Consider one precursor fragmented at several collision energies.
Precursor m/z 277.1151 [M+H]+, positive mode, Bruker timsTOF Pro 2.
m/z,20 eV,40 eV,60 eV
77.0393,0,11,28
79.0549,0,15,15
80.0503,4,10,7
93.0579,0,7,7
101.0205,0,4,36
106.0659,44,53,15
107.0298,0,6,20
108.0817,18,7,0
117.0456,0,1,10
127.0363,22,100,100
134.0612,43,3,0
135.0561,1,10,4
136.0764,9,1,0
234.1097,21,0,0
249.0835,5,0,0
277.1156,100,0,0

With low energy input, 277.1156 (C15H15F2N2O+) is the prominent product ion; with high energy input, 127.0363 (C7H5F2+) is.
FORMULA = C15H14F2N2O
SMILES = O=C(NCc1cc(F)cc(F)c1)c1[nH]ccc1C1CC1
